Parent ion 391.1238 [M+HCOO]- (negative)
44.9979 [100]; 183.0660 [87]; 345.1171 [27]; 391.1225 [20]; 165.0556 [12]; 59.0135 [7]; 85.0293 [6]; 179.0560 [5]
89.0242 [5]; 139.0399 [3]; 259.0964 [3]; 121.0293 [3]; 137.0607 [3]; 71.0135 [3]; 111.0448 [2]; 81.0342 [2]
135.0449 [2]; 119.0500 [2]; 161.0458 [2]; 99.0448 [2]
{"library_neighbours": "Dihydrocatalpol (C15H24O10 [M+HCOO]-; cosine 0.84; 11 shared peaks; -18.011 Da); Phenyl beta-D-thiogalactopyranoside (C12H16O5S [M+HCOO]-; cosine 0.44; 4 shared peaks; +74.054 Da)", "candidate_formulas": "C11H22Cl2F2N6 (+1.4 ppm), C10H27N4O3PS2 (-1.8 ppm), C15H22O9 (-2.3 ppm); 40 CHNOPSFCl formulas within 5 ppm", "formula": "C15H22O9", "diagnostic_ions": "59.0135 = acetate or sugar cross-ring ion", "np_class": "Terpenoids; Monoterpenoids; Iridoids monoterpenoids", "smiles": "OC1C(O)C(CO)OC(OC2OC=CC3C(O)C=C(CO)C23)C1O", "name": "Aucubin", "reported_from": "Veronica persica, Plantago lanceolata, Eucommia ulmoides, among others", "instrument": "Orbitrap ID-X", "collision_energy": "merged NCE 15/20/60"}
